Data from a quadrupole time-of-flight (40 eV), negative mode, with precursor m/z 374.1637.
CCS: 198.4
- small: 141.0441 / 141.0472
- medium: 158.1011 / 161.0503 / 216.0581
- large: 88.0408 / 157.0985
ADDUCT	[M-H]-
FORMULA	C18H22FN5O3
FRAGMENTS	216.0581 C11H7FN3O-; 161.0503 C9H6FN2-; 157.0985 C7H13N2O2-; 88.0408 C3H6NO2-
RDBE	10
SMILES	COCC(=O)N1CCN(C(=O)NCc2ccc(-n3ccnc3)c(F)c2)CC1
